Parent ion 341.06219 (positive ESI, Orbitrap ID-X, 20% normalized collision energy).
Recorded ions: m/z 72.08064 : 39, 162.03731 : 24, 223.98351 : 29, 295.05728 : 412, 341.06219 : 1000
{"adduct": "[M+H]+", "neutral_mass": "340.0551", "precursor_ion": "C14H17N2O4S2+", "fragments": "295.05728 C13H15N2O2S2+, 72.08064 C4H10N+", "neutral_losses": "CH2O2 (formic acid (or H2O + CO)) to 295.05728", "diagnostic_ions": "72.08064 = valine immonium", "formula": "C14H16N2O4S2", "rdbe": "8", "groups": "carboxylic acid, sulfonamide, benzene ring, thiazole", "smiles": "s1c(S(=O)(=O)NC(C(=O)O)C(C)C)cnc1-c1ccccc1"}
